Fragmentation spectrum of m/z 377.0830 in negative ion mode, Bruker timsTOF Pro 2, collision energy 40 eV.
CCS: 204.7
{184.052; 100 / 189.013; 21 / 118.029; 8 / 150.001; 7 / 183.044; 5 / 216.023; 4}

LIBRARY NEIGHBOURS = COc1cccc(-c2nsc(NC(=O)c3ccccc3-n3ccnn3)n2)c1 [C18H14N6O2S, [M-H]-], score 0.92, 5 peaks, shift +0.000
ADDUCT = [M-H]-
FORMULA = C18H14N6O2S
RDBE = 15
SMILES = COc1ccc(-c2nsc(NC(=O)c3ccccc3-n3ccnn3)n2)cc1
NAME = N-[3-(4-methoxyphenyl)-1,2,4-thiadiazol-5-yl]-2-(1H-1,2,3-triazol-1-yl)benzamide
